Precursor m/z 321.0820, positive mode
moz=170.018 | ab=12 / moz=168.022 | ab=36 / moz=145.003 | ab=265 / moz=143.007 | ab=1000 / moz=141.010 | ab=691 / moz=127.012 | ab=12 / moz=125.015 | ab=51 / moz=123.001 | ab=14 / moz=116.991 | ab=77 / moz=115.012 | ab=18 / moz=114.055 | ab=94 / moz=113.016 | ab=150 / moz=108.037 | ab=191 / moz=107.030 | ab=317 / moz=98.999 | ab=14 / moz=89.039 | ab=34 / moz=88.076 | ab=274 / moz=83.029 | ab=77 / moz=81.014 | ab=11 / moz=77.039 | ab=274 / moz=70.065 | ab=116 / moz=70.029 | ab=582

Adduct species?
[M+H]+
Molecular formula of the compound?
C13H15ClF2N2O3
Molecular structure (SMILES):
O=C(NCc1cc(Cl)ccc1OC(F)F)N1CCOCC1
Which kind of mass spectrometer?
Bruker timsTOF Pro 2
Collision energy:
60 eV
CCS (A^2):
169.1
